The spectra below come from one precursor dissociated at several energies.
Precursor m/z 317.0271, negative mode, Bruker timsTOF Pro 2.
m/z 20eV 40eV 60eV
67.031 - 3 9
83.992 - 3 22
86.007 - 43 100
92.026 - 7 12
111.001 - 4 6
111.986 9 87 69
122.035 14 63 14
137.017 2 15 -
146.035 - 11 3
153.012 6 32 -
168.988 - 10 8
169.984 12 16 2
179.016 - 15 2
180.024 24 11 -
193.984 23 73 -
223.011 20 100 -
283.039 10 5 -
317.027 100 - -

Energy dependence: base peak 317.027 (C14H10ClN4OS-) at low CE -> 86.007 (C3H4NS-) at high CE.
ADDUCT: [M-H]-
FRAGMENTS: 223.011 C10H8ClN2S-; 193.984 C9H5ClNS-; 122.035 C5H4N3O-; 92.026 C4H2N3-; 86.007 C3H4NS-; 83.992 C3H2NS-
FORMULA: C14H11ClN4OS
SMILES: c1cc(-c2ncc(CNC(=O)c3cc[nH]n3)s2)ccc1Cl
